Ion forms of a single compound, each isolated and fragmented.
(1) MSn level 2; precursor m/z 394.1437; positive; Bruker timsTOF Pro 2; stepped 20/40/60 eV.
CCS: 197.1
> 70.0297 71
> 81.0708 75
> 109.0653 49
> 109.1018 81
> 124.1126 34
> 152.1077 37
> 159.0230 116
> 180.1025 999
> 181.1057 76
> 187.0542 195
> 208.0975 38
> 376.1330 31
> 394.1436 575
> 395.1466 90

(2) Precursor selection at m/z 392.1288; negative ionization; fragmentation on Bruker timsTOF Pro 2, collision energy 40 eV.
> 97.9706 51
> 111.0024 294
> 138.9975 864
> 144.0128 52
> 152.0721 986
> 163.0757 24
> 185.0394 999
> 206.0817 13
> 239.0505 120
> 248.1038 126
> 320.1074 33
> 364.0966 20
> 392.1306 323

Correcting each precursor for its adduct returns 393.1364 from 394.1437 as [M+H]+, 393.1361 from 392.1288 as [M-H]-.
FORMULA	C18H23N3O5S
FRAGMENTS	from the [M+H]+ precursor, 208.0975 C11H14NO3+, 180.1025 C10H14NO2+, 109.0653 C7H9O+, 81.0708 C6H9+, 70.0297 C3H4NO+
SMILES	CCOC(=O)c1sc(NC(=O)C(C)N2C(=O)C3CCCCC3C2=O)nc1C
NAME	ethyl 2-[2-(1,3-dioxo-octahydro-1H-isoindol-2-yl)propanamido]-4-methyl-1,3-thiazole-5-carboxylate
